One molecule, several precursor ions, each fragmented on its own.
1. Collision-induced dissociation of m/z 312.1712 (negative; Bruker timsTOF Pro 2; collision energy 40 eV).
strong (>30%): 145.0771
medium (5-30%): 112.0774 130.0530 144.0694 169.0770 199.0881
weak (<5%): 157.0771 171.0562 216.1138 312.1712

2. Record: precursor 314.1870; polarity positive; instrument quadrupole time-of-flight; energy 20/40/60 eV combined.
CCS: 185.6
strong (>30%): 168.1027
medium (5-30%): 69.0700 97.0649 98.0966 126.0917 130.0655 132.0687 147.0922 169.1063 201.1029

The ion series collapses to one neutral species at 313.1785 from 312.1712 as [M-H]-; 313.1797 from 314.1870 as [M+H]+.
Assigned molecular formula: C18H23N3O2
Assigned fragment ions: from the [M+H]+ precursor, 201.1029 C12H13N2O+; 168.1027 C9H14NO2+; 147.0922 C9H11N2+; 97.0649 C6H9O+; 69.0700 C5H9+
Structure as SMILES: C1CCC(C(=O)NCCC(=O)Nc2ccc3[nH]c(C)cc3c2)C1
